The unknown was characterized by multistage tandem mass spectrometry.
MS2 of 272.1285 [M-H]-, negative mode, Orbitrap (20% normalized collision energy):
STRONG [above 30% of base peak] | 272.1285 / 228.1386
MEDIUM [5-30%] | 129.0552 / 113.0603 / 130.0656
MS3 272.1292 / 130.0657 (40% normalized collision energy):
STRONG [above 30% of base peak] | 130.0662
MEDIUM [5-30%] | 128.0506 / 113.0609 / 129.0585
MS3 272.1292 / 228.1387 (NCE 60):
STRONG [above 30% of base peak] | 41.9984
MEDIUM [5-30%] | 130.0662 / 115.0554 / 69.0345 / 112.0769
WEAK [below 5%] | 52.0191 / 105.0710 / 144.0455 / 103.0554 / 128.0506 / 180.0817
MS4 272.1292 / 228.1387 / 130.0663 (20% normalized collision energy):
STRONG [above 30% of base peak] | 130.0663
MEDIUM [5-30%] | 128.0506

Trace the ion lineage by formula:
C16H18NO3-, minus C7H10O3 gives C9H8N-
C16H18NO3-, minus CO2 gives C15H18NO-, minus C6H10O gives C9H8N-
Q: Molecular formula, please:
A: C16H19NO3
Q: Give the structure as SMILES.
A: C1c2cccc(C(=O)O)c2CCN1C(=O)C1(CC)CC1
